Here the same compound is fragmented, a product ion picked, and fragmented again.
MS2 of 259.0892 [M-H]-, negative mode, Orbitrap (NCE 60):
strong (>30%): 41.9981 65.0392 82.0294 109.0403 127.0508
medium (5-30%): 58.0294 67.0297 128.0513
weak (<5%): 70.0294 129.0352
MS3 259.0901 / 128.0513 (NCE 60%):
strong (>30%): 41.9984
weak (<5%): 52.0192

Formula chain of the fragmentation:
C11H13F2N2O3-, minus C5H6FNO2 gives C6H7FNO-
Q: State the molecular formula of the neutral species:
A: C11H14F2N2O3
Q: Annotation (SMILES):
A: O=C1CCC(NC(=O)C2CCC(F)(F)C2)C(=O)N1
